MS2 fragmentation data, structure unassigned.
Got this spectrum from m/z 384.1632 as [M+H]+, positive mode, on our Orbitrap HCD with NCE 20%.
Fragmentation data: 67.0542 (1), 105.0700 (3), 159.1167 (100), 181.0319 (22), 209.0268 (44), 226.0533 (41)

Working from [M+H]+: M = 384.1632 - 1.0073 = 383.1559 Da.
formula_candidates=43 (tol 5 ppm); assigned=C22H25NO3S; error=+1.1 ppm; rdbe=11
Working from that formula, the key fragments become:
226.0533 C10H12NO3S+, loss of C12H14
209.0268 C10H9O3S+, loss of C12H17N
181.0319 C9H9O2S+, loss of C13H17NO
159.1167 C12H15+, loss of C10H11NO3S
Proposed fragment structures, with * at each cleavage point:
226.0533 *NC(=O)C1CCS(=O)(=O)c2ccccc21
209.0268 *C(=O)C1CCS(=O)(=O)c2ccccc21
181.0319 *C1CCS(=O)(=O)c2ccccc21
159.1167 *C1(c2cccc(C)c2)CCCC1
Conclusion: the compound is Cc1cccc(C2(NC(=O)C3CCS(=O)(=O)c4ccccc43)CCCC2)c1, formula C22H25NO3S.
